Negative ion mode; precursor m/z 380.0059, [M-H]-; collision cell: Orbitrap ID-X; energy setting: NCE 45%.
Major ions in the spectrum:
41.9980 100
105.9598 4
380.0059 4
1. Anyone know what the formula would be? C16H12FNO5S2
2. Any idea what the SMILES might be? CS(=O)(=O)c1ccc(C2=C(c3ccc(F)cc3)C(=O)NS2(=O)=O)cc1
